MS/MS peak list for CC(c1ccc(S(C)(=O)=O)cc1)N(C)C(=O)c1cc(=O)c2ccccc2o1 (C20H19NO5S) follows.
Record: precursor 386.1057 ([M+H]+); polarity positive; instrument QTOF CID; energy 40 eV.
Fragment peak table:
weak (<5%) | 91.0545 [C7H7+], 93.0700, 103.0547 [C8H7+], 121.0288, 212.0747 [C10H14NO2S+]
medium (5-30%) | 104.0617 [C8H8+], 173.0234 [C10H5O3+], 176.0709 [C10H10NO2+], 183.0479 [C9H11O2S+]
strong (>30%) | 121.0652, 147.0448 [C9H7O2+], 204.0661 [C11H10NO3+]
